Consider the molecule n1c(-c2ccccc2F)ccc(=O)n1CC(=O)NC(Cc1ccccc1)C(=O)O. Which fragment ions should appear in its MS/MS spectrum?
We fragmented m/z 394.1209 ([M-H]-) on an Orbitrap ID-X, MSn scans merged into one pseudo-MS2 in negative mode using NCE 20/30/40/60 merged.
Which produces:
S [30-100%]:
147.0445, 176.0508, 189.0461, 164.0706, 175.0430, 394.1184, 95.0299, 118.0655, 41.0030, 103.0550
M [5-30%]:
72.0087, 173.0706
